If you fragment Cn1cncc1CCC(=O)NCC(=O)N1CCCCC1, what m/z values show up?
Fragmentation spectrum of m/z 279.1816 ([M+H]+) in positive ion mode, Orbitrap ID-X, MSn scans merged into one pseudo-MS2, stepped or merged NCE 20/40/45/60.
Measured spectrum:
s (30-100%):
279.182 [C14H23N4O2+], 166.097 [C8H12N3O+], 137.071 [C7H9N2O+], 109.076 [C6H9N2+], 95.060 [C5H7N2+]
m (5-30%):
194.092 [C9H12N3O2+], 143.118 [C7H15N2O+], 110.084 [C6H10N2+], 86.096 [C5H12N+], 83.060 [C4H7N2+], 55.018 [C3H3O+]
w (0-5%):
96.068 [C5H8N2+], 84.080 [C5H10N+], 68.049 [C4H6N+], 67.042 [C4H5N+], 54.034 [C3H4N+], 42.034 [C2H4N+]
